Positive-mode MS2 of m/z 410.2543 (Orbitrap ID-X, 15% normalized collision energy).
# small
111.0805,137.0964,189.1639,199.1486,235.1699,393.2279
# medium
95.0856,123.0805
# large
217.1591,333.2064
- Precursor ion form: [M+NH4]+
- Give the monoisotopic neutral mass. 392.2199
- MolecularFormula: C22H32O6
- Note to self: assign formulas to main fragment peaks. 333.2064 C20H29O4+, 217.1591 C15H21O+, 189.1639 C14H21+, 123.0805 C8H11O+, 95.0856 C7H11+
- IHD? 7
- Class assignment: Prenol lipids / Sesquiterpenoids
- Natural-product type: Terpenoids / Sesquiterpenoids / Eudesmane sesquiterpenoids
- What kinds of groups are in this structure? ester, ketone, epoxide
- In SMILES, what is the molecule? CC(=O)OC1(C)C(OC(=O)C2(C)OC2C)CCC2(C)CC(=O)C(=C(C)C)CC21
- From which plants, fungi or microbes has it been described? Pluchea sagittalis, Pluchea chingoyo
